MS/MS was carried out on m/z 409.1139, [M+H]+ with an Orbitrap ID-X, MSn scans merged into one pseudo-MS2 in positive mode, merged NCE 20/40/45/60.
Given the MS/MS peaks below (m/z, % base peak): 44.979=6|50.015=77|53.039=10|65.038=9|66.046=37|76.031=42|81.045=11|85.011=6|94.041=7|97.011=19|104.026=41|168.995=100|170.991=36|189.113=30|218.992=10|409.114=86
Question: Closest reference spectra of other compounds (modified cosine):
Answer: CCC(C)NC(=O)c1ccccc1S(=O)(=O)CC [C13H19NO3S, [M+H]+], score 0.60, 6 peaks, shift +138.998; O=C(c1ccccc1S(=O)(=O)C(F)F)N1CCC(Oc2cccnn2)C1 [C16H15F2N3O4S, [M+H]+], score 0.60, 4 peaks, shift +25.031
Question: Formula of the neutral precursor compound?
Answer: C18H18F2N4O3S
Question: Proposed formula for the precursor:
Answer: C18H19F2N4O3S+
Question: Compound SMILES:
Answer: C12CN(C(=O)c3ccccc3S(=O)(=O)C(F)F)CC1CN(c1cnccn1)C2
